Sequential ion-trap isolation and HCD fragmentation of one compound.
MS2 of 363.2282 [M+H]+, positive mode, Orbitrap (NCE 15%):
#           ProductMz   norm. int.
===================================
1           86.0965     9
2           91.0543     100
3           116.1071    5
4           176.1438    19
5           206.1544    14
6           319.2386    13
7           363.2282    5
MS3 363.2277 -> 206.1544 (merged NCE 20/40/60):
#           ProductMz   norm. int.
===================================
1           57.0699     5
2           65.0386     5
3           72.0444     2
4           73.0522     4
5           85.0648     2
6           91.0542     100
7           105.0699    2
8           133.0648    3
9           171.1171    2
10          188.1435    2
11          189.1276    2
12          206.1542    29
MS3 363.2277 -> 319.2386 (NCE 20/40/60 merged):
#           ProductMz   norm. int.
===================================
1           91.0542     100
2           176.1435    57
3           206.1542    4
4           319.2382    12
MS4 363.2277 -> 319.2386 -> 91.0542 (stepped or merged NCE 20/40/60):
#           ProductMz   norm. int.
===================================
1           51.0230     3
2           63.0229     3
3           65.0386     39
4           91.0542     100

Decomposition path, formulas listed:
C20H31N2O4+ -(C7H11NO3)-> C13H20NO+
C20H31N2O4+ -(CO2)-> C19H31N2O2+ -(C12H24N2O2)-> C7H7+
Formula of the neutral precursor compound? C20H30N2O4. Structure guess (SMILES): CCC(C)C(NC(=O)OCc1ccccc1)C(=O)NC(C=O)CC(C)C. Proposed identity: Z-Ile-Leu-aldehyde.
